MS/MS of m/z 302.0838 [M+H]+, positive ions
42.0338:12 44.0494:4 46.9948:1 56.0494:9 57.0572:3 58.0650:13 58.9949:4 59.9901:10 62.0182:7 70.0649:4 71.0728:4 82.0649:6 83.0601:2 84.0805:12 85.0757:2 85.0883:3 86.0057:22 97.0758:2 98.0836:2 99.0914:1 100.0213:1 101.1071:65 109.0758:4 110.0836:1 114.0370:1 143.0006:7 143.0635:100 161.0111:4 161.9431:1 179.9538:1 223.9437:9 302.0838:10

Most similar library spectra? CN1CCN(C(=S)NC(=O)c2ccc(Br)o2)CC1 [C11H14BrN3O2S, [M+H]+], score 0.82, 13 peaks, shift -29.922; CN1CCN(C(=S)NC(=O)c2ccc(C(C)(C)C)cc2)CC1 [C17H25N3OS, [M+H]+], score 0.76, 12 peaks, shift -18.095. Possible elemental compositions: C11H16ClN5OS (+0.4 ppm), C10H16N5O2PS (+1.0 ppm), C14H17F2NS2 (-1.7 ppm), C11H15F4NO2S (+1.9 ppm); 23 CHNOPSFCl formulas within 5 ppm. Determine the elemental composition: C11H16ClN5OS. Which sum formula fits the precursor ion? C11H17ClN5OS+. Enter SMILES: c1(Cl)cn(C)nc1C(=O)NC(=S)N1CCN(C)CC1. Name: 4-chloro-1-methyl-N-[(4-methyl-1-piperazinyl)carbothioyl]-1H-pyrazole-3-carboxamide. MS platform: Orbitrap ID-X, MSn scans merged into one pseudo-MS2. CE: stepped or merged NCE 20/30/40/60.
